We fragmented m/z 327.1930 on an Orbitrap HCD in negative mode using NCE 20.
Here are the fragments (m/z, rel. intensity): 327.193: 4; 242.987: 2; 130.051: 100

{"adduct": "[M-H]-", "candidate_formulas": "C22H26F2 (+0.1 ppm), C16H28N2O5 (+1.4 ppm), C9H26ClFN10 (-3.6 ppm), C10H29N6O4P (+4.5 ppm); 13 CHNOPSFCl formulas within 5 ppm", "formula": "C16H28N2O5", "fragments": "130.051 C5H8NO3-", "smiles": "O(CCCC)C1CC(NC(=O)N2CCOC(C(=O)O)C2)C1(C)C"}
